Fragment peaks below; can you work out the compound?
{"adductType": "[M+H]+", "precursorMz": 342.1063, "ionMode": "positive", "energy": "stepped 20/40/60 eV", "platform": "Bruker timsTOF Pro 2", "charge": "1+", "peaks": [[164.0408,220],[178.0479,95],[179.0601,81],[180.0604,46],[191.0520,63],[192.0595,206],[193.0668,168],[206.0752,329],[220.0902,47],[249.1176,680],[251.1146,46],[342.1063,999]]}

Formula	C13H19N5O2S2
Smiles	CCc1cc2c(N3CCN(S(=O)(=O)NC)CC3)ncnc2s1
Name	4-{6-ethylthieno[2,3-d]pyrimidin-4-yl}-N-methylpiperazine-1-sulfonamide
